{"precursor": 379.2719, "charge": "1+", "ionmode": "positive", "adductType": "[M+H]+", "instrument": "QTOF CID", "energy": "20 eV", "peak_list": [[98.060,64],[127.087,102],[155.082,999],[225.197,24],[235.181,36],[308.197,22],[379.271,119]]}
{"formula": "C20H34N4O3", "smiles": "CC1CC1C(=O)NCC1CCC(CNC(=O)CNC(=O)N2CCCC2)CC1"}
